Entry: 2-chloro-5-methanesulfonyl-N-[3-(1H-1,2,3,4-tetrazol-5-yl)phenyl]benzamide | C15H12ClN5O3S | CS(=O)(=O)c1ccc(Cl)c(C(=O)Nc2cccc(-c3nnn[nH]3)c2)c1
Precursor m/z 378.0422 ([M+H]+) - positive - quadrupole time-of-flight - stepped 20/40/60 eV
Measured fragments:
{"moz": [378.043,350.037,335.026,332.027,216.973,188.978,142.990,141.011,137.987,135.056,109.992,107.013], "height": [0.14,0.31,0.22,0.02,1.00,0.05,0.02,0.03,0.16,0.03,0.05,0.03]}
CCS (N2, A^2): 179.1
